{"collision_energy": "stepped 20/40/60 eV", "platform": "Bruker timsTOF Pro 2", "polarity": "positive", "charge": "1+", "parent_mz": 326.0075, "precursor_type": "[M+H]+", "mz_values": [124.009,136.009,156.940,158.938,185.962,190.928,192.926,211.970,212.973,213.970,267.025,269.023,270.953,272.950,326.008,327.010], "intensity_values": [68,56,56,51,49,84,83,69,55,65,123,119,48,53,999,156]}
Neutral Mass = 324.9997
Precursor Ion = C11H13BrN5S+
Fragments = 270.953 C7H6BrN5S+, 190.928 C4H4BrN2S+, 156.940 C4H2BrN2+, 136.009 C6H4N2S+, 124.009 C5H4N2S+
Formula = C11H12BrN5S
Rdbe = 8
Groups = pyrimidine; aryl bromide
Smiles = Brc1cnc(Sc2nnc3n2CCCCC3)nc1
